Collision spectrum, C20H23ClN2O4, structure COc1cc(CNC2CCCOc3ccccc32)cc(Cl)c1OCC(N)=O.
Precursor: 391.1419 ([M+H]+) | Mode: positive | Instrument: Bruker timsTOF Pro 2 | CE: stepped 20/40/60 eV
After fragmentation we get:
m/z 91.055/25% [C7H7+] 107.050/12% [C7H7O+] 119.087/11% [C9H11+] 132.058/6% 147.081/100% [C10H11O+] 171.021/16% [C8H8ClO2+] 228.043/26% [C10H11ClNO3+] 245.070/5% [C10H14ClN2O3+].
CCS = 206.7
